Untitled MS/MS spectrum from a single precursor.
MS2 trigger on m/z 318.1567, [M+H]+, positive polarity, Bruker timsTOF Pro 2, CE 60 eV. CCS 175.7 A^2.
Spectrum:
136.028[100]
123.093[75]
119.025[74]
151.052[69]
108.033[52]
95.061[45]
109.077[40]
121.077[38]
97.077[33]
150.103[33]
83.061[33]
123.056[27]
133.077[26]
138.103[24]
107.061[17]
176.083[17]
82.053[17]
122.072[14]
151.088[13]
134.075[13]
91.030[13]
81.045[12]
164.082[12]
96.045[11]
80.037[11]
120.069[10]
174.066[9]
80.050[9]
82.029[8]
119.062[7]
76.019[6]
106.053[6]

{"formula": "C15H19N5O3", "name": "1-(6-methoxypyridin-3-yl)-3-[(2S,3S)-2-(1-methyl-1H-imidazol-2-yl)oxolan-3-yl]urea", "smiles": "N(C(=O)NC1CCOC1c1nccn1C)c1ccc(OC)nc1"}
